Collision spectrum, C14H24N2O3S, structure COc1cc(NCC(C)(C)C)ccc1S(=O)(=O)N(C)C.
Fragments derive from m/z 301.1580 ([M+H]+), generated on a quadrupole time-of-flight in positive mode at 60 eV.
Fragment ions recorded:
- LARGE: 92.050 [C6H6N+] 104.050 [C7H6N+] 105.058 [C7H7N+] 110.060 120.045 [C7H6NO+]
- MEDIUM: 77.039 [C6H5+] 79.042 80.050 95.037 107.037 122.060 [C7H8NO+] 138.055
Ion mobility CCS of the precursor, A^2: 179.6
